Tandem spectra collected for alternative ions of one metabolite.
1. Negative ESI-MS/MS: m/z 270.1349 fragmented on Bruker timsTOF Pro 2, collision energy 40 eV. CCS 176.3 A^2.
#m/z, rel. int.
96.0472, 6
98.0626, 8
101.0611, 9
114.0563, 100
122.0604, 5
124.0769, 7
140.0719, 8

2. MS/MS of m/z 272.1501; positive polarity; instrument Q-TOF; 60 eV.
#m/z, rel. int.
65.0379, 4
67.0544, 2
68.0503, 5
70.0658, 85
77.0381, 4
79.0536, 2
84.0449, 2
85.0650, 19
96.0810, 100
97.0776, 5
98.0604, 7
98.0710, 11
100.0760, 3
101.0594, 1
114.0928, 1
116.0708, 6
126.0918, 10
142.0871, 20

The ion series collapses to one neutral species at 271.1422 from 270.1349 as [M-H]-, 271.1428 from 272.1501 as [M+H]+.
1. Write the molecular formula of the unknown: C13H21NO5
2. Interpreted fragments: from the [M+H]+ precursor, 142.0871 C7H12NO2+; 98.0710 C6H10O+; 96.0810 C6H10N+; 85.0650 C5H9O+; 70.0658 C4H8N+
3. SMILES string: CC(OCC1CCCO1)C(=O)N1CCCC1C(=O)O
